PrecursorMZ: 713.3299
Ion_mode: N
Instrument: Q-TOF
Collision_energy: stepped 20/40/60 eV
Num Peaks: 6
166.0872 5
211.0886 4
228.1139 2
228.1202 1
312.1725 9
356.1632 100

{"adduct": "[2M-H]-", "formula": "C19H23N3O4", "fragments": "356.1632 C19H22N3O4-; 312.1725 C18H22N3O2-; 166.0872 C9H12NO2-", "smiles": "C1COCCC1n1ncc(C(=O)N(CC(=O)O)Cc2ccccc2)c1C"}
